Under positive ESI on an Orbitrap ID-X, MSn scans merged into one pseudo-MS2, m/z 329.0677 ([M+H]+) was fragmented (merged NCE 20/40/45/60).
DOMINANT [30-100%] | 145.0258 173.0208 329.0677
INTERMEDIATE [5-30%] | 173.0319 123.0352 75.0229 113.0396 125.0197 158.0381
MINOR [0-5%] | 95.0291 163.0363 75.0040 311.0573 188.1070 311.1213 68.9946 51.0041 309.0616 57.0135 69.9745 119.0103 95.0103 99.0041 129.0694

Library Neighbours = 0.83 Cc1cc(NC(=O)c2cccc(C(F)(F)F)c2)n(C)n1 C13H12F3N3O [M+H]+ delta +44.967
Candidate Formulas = C13H11F3N4OS (-0.4 ppm), C14H17Cl2F3O (-1.3 ppm), C9H15Cl2FN6O2 (-4.1 ppm), C10H17F5O2S2 (+4.3 ppm), C10H12N6O5S (+4.4 ppm); 47 CHNOPSFCl formulas within 5 ppm
Formula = C13H11F3N4OS
Smiles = O=C(Nc1nnc2n1CCCS2)c1cccc(C(F)(F)F)c1
